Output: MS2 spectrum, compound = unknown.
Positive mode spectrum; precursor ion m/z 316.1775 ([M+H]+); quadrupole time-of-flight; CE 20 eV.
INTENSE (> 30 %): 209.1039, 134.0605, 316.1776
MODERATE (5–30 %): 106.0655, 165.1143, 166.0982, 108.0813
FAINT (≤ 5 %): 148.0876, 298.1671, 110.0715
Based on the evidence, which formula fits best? C16H21N5O2
Translate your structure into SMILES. Cc1n[nH]c(C2CCC(CNC(=O)c3cccn3C3CC3)O2)n1
